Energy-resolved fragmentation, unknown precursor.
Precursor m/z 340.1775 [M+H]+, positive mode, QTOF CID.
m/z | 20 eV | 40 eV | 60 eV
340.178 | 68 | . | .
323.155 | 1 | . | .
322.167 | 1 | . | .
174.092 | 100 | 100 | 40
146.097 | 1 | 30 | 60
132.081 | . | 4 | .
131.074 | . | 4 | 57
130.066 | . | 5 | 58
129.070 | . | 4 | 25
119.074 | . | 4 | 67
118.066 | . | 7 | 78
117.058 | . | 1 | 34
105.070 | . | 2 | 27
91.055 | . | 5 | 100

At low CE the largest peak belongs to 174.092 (C11H12NO+); by high CE, 91.055 (C7H7+) is largest.
Fragments: 174.092 C11H12NO+; 146.097 C10H12N+; 131.074 C9H9N+; 130.066 C9H8N+; 129.070 C10H9+; 119.074 C8H9N+; 118.066 C8H8N+; 117.058 C8H7N+
Formula: C18H21N5O2
Smiles: CNc1nc(C)cc(C(=O)NCc2cccc(N3CCCC3=O)c2)n1
